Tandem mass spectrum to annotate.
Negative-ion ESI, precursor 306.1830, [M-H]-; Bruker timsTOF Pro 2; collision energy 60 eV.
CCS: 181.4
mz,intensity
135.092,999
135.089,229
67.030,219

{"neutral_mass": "307.1896", "formula": "C16H25N3O3", "smiles": "C1(n2ccc(C(=O)NCC(CC)(CC)C(=O)O)n2)CCCC1"}
